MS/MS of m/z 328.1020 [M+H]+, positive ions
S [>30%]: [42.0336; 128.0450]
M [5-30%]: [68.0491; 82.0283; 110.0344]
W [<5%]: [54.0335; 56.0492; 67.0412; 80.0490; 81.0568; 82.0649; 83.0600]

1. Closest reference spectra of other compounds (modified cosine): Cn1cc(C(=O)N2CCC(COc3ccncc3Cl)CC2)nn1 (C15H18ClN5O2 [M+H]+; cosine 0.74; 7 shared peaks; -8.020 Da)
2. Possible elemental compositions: C13H12F3N5O2 (+1.3 ppm), C10H16ClF6N3 (+3.1 ppm), C8H13ClF3N9 (+3.9 ppm); 28 CHNOPSFCl formulas within 5 ppm
3. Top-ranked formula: C13H12F3N5O2
4. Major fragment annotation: 110.0344 C4H4N3O+; 82.0283 C4H4NO+; 80.0490 C5H6N+; 68.0491 C4H6N+; 56.0492 C3H6N+; 54.0335 C3H4N+; 42.0336 C2H4N+
5. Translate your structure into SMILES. Cn1cc(C(=O)N2CC(Oc3ccnc(C(F)(F)F)c3)C2)nn1
6. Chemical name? 4-{[1-(1-methyl-1H-1,2,3-triazole-4-carbonyl)azetidin-3-yl]oxy}-2-(trifluoromethyl)pyridine
7. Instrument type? Orbitrap ID-X
8. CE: NCE 60%
